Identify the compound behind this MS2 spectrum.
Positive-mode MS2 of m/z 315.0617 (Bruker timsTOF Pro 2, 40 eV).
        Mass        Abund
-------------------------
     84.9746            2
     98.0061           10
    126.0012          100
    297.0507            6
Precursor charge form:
[M+H]+
Assigned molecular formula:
C13H12F2N2O3S
Does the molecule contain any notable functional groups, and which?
amide, methoxy, benzene ring, thiazole
Canonical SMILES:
COc1ccc(NC(=O)c2csc(C)n2)cc1OC(F)F
